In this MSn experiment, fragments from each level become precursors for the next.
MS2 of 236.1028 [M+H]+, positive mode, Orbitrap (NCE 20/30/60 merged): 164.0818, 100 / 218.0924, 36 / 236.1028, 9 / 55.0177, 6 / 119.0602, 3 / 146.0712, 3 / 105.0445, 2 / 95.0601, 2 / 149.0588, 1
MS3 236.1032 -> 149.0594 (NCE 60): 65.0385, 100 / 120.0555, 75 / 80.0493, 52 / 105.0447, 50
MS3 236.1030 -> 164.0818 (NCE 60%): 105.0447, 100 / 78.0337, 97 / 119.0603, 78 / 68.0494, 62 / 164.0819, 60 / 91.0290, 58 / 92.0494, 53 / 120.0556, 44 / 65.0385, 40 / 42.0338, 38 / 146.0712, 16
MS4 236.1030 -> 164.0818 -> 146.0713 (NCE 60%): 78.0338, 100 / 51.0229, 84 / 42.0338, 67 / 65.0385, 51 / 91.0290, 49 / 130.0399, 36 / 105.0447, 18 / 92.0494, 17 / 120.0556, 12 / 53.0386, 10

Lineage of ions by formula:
C11H14N3O3+ -(C3H4O2)-> C8H10N3O+ -(H2O)-> C8H8N3+
Question: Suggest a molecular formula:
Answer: C11H13N3O3
Question: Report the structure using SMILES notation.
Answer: Cc1cc(=O)n(CCC(=O)O)c2nn(C)cc12
